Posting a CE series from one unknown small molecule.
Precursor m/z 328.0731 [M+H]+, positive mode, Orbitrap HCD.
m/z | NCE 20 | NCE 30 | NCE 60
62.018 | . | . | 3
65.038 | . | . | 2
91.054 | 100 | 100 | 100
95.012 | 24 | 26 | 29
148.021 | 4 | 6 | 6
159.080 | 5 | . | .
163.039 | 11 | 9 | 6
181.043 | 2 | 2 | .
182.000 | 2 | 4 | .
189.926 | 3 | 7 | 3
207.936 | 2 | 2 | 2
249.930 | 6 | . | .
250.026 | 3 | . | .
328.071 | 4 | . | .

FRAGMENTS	95.012 C5H3O2+; 91.054 C7H7+
FORMULA	C18H14ClNO3
SMILES	O=C(Nc1cc(Cl)ccc1OCc1ccccc1)c1ccco1
